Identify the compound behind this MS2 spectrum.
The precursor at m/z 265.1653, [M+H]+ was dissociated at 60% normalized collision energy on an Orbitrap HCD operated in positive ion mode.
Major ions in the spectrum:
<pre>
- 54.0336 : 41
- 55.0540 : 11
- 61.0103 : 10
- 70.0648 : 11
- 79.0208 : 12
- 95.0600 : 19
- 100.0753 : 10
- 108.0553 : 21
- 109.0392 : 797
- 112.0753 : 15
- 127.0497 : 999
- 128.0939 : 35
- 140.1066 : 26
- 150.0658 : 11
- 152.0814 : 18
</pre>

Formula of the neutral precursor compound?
C13H20N4O2
What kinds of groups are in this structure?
amide, tertiary amine, morpholine, pyrrolidine, pyrazole
2D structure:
O1CCN(C2CCN(C(=O)c3ccn(C)n3)C2)CC1
